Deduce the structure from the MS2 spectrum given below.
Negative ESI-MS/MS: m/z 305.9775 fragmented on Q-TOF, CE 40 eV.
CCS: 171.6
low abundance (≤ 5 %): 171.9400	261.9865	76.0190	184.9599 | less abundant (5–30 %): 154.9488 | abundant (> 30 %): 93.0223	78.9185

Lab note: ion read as [M-H]-, so M = 305.9775 + 1.0073 = 306.9848 Da.
Elemental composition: C13H10BrNO3, +1.2 ppm, RDBE 9.
Diagnostic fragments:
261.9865 C12H9BrNO-, loss of carbon dioxide (CO2)
154.9488 C6H4Br-, loss of C7H5NO3
93.0223 C5H3NO-, loss of C8H6BrO2
78.9185 Br-, loss of C13H9NO3; bromide
76.0190 C5H2N-, loss of C8H7BrO3
Substructure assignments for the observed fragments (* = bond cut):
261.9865 *c1ccc(OCc2ccc(Br)cc2)nc1
154.9488 *c1ccc(Br)cc1
93.0223 *Oc1ccc(*)cn1
76.0190 *c1ccc(*)nc1
Answer: C13H10BrNO3, O=C(O)c1ccc(OCc2ccc(Br)cc2)nc1
